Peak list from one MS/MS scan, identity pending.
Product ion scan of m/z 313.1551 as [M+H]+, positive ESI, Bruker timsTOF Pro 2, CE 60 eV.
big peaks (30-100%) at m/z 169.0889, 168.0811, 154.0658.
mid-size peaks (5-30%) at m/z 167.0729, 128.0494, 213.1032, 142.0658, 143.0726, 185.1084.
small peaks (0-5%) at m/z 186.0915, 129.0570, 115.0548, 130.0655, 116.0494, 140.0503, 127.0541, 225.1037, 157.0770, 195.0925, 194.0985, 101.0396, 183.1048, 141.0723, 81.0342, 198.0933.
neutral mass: 312.1474
precursor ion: C18H21N2O3+
formula: C18H20N2O3
smiles: c1ccc2nc(C3CC3)cc(C(=O)NCC3(O)CCOC3)c2c1
